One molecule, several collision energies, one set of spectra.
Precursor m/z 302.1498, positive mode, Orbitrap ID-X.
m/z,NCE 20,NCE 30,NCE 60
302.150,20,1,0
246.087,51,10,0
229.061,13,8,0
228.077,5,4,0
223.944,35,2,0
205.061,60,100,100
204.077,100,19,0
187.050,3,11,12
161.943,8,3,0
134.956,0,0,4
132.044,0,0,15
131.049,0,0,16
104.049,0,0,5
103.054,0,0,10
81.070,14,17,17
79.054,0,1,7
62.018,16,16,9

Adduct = [M+H]+
Formula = C16H19N3O3
Smiles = CC1(C)CC(NC(=O)c2cc(-c3ccccc3O)n[nH]2)CO1
